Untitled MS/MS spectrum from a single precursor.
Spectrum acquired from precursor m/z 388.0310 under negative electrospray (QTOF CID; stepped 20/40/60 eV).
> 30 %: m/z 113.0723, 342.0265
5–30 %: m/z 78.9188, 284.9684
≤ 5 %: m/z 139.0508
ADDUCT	[M+HCOO]-
FORMULA	C13H15BrFN3O2
SMILES	C=CCNC(=O)CNC(=O)NCc1ccc(F)cc1Br
NAME	2-({[(2-bromo-4-fluorophenyl)methyl]carbamoyl}amino)-N-(prop-2-en-1-yl)acetamide
